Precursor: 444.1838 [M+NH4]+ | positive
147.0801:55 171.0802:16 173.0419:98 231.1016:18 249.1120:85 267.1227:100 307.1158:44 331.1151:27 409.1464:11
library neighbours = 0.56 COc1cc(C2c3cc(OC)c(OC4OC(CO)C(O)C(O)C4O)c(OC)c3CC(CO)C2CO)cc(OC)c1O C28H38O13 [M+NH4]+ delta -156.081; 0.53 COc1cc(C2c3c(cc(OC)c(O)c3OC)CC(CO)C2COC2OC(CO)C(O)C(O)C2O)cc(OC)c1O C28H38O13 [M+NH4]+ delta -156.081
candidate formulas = C24H26O5S (-0.3 ppm), C19H24ClF5N2O (+0.6 ppm), C12H26F4N6O2S2 (+1.2 ppm); 102 CHNOPSFCl formulas within 5 ppm
formula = C24H26O5S
fragments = 331.1151 C22H19OS+, 307.1158 C20H19OS+, 267.1227 C14H19O5+, 249.1120 C14H17O4+, 231.1016 C14H15O3+, 173.0419 C11H9S+, 171.0802 C12H11O+, 147.0801 C10H11O+
smiles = Cc1ccc(C2OC(CO)C(O)C(O)C2O)cc1Cc1ccc(-c2ccccc2)s1
instrument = Orbitrap ID-X
collision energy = 20% (normalized)
